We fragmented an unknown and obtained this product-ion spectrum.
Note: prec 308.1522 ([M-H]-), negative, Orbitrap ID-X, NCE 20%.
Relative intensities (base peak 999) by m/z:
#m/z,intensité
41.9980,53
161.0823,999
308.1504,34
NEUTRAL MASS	309.1590
DIAGNOSTIC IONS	41.9980 = cyanate
FORMULA	C17H19N5O
GROUPS	urea; benzene ring; pyridine
SMILES	n1c(CC)nn2cccc(NC(=O)NCCc3ccccc3)c12
NAME	3-{2-ETHYL-[1,2,4]TRIAZOLO[1,5-A]PYRIDIN-8-YL}-1-(2-PHENYLETHYL)UREA
